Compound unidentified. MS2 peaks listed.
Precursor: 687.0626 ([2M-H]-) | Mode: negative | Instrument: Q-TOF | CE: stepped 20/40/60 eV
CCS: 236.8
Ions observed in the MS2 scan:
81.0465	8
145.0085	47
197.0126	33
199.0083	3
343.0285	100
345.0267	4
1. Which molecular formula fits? C12H13ClN4O4S
2. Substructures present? amide, phenol, sulfonamide, benzene ring, imidazole, aryl chloride
3. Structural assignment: Cn1cnc(S(=O)(=O)NCC(=O)Nc2ccc(Cl)cc2O)c1
4. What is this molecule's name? N-(4-chloro-2-hydroxyphenyl)-2-(1-methyl-1H-imidazole-4-sulfonamido)acetamide
